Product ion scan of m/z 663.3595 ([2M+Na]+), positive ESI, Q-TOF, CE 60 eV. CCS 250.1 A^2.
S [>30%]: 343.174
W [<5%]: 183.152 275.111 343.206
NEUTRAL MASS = 320.1848
FORMULA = C16H24N4O3
PRECURSOR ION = C32H48N8NaO6+
SMILES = COCC1(C(N)=O)CCCN1C(=O)c1ccnn1C1CCCC1
